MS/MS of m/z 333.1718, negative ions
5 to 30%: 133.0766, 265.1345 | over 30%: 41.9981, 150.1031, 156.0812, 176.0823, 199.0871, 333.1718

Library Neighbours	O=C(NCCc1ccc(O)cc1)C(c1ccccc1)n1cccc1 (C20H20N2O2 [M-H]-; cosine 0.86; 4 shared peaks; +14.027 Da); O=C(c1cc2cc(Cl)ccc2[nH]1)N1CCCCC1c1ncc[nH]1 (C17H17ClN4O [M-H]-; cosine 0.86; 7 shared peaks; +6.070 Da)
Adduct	[M-H]-
Candidate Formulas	C20H22N4O (-0.9 ppm), C19H26O5 (+3.1 ppm), C13H19FN10 (+3.8 ppm); 16 CHNOPSFCl formulas within 5 ppm
Formula	C20H22N4O
Groups	amide; benzene ring; piperidine; imidazole
Smiles	O=C(c1ccc(Cc2ccccc2)[nH]1)N1CCCCC1c1ncc[nH]1
Instrument	Orbitrap ID-X
Collision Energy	NCE 30
